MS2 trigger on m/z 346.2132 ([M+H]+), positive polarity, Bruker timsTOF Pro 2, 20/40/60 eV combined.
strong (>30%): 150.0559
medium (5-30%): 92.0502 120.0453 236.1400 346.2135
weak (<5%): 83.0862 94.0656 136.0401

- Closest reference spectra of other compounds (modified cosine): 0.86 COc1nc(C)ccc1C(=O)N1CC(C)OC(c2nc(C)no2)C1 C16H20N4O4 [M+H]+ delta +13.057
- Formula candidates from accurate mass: C19H27N3O3 (+2.0 ppm), C16H31ClF3NO (+3.8 ppm), C13H28N7O2P (+5.0 ppm), C14H25F2N7O (-8.5 ppm); 27 CHNOPSFCl formulas within 10 ppm
- What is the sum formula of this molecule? C19H27N3O3
- Label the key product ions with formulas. 236.1400 C12H18N3O2+, 150.0559 C8H8NO2+, 120.0453 C7H6NO+, 92.0502 C6H6N+, 83.0862 C6H11+
- Which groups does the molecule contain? amide, methoxy, pyridine, piperazine
- Structural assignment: COc1nc(C)ccc1C(=O)N1CCN(C(=O)C2CCCCC2)CC1
